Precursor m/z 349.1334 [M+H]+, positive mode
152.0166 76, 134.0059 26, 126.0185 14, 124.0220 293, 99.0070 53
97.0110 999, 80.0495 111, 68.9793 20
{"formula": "C16H20N4O3S", "rdbe": "9", "groups": "amide, morpholine, thiazole", "smiles": "CC(C)c1nnc(C2CN(C(=O)c3scnc3C3CC3)CCO2)o1", "name": "4-(4-cyclopropyl-1,3-thiazole-5-carbonyl)-2-[5-(propan-2-yl)-1,3,4-oxadiazol-2-yl]morpholine", "instrument": "Bruker timsTOF Pro 2", "collision_energy": "60 eV", "ccs": "181.9"}
